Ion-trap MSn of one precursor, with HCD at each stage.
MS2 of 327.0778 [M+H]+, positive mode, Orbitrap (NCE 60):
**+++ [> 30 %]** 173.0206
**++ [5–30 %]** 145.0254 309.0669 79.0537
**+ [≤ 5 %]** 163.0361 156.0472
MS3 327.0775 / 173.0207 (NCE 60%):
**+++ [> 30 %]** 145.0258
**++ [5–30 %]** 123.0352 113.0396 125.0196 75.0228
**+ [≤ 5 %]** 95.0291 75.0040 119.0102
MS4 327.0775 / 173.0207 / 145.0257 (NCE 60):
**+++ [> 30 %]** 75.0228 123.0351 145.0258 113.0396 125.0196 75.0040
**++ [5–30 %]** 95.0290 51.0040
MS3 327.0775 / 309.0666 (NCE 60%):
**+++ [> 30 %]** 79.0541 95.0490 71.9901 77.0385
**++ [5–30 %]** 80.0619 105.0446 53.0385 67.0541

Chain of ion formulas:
C15H14F3N2OS+, minus C7H10N2S gives C8H4F3O+, minus CO gives C7H4F3+
C15H14F3N2OS+, minus H2O gives C15H12F3N2S+
formula	C15H13F3N2OS
smiles	O=C(Nc1nc2c(s1)CCCC2)c1cccc(C(F)(F)F)c1
